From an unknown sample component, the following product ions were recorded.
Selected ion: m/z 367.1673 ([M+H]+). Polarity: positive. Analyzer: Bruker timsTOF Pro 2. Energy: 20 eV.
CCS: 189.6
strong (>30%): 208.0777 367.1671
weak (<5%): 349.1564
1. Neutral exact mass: 366.1591
2. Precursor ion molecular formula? C18H24FN2O5+
3. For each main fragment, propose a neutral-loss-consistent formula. 208.0777 C11H11FNO2+
4. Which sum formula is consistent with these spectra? C18H23FN2O5
5. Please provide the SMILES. c1(F)cc(C(=O)NC2(CC(=O)O)CCOCC2)ccc1N1CCOCC1
